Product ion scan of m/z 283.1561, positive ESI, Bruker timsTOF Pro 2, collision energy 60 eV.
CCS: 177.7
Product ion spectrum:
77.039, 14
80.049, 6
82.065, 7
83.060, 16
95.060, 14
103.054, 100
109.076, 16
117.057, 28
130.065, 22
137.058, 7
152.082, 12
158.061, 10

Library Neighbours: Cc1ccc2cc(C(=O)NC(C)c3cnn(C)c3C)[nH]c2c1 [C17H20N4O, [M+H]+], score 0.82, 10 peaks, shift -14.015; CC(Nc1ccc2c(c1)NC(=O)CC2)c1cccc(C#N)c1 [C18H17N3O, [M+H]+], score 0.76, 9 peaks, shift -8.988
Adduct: [M+H]+
Neutral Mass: 282.1481
Candidate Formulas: C13H27FOS2 (+0.3 ppm), C16H18N4O (+2.7 ppm), C15H22O5 (+7.4 ppm), C13H22N4OS (-9.2 ppm), C13H28ClO2P (-9.6 ppm); 19 CHNOPSFCl formulas within 10 ppm
Formula: C16H18N4O
Fragments: 158.061 C10H8NO+; 152.082 C7H10N3O+; 137.058 C6H7N3O+; 130.065 C9H8N+; 117.057 C8H7N+; 109.076 C6H9N2+; 95.060 C5H7N2+; 77.039 C6H5+
Diagnostic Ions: 77.039 = phenyl
Groups: amide, benzene ring, indole, pyrazole
Smiles: Cc1ccc2[nH]c(C(=O)Nc3c(C)nn(C)c3C)cc2c1
